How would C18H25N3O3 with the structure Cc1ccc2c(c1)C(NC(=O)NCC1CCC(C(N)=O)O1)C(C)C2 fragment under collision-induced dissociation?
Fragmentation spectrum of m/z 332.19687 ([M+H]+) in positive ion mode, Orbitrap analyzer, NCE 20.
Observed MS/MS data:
strong (>30%): 145.09981 171.07672 [C7H11N2O3+]
medium (5-30%): 188.10333 [C7H14N3O3+]
weak (<5%): 100.07575 [C5H10NO+] 126.05511 [C6H8NO2+] 128.07077 [C6H10NO2+]
